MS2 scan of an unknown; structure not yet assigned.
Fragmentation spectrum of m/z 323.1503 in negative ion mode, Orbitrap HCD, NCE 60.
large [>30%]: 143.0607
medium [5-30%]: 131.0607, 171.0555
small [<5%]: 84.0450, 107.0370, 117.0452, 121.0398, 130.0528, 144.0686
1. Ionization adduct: [M-H]-
2. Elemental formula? C18H20N4O2
3. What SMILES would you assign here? COc1ncccc1CN(C)C(=O)CCc1nc2ccccc2[nH]1
4. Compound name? 3-(1H-1,3-BENZODIAZOL-2-YL)-N-[(2-METHOXYPYRIDIN-3-YL)METHYL]-N-METHYLPROPANAMIDE
